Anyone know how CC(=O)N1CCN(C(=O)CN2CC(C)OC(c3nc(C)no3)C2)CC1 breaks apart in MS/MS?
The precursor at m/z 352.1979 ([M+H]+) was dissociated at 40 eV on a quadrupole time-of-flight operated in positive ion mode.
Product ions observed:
69.046 (79), 83.025 (24), 84.082 (39), 111.056 (85), 112.076 (420), 196.108 (999)
CCS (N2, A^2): 185.5
